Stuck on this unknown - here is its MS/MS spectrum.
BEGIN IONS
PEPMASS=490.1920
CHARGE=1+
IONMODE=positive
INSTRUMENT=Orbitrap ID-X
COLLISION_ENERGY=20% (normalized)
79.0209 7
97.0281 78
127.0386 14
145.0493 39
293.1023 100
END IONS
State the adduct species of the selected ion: [M+NH4]+
Which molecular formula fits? C21H28O12
Molecule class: Cinnamic acid esters
Elucidated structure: O=C(C=Cc1ccccc1)OC1C(CO)OC(CO)(OC2OC(CO)C(O)C(O)C2O)C1O
